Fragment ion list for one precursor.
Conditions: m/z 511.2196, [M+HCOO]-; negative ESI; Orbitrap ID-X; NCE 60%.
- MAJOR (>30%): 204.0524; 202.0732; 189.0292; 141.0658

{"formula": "C25H30N4O5", "smiles": "COc1cc2ncn(CC(=O)NC(C(=O)NCCc3ccccc3)C(C)C)c(=O)c2cc1OC"}
